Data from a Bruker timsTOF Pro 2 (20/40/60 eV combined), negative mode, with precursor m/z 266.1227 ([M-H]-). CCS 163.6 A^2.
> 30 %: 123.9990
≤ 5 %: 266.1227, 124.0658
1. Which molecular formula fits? C14H21NO2S
2. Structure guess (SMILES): c1cc(O)ccc1SC(C)C(=O)NC(C)(C)CC
3. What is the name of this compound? 2-[(4-hydroxyphenyl)sulfanyl]-N-(2-methylbutan-2-yl)propanamide
